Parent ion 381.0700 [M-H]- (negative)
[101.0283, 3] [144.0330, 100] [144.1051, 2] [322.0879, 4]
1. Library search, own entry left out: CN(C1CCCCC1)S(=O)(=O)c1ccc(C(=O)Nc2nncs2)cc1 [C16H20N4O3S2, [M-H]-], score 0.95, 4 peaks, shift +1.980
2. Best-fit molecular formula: C15H18N4O4S2
3. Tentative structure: CC1CN(S(=O)(=O)c2ccc(C(=O)Nc3nncs3)cc2)CC(C)O1
4. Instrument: Bruker timsTOF Pro 2
5. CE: 60 eV
6. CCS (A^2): 194.8
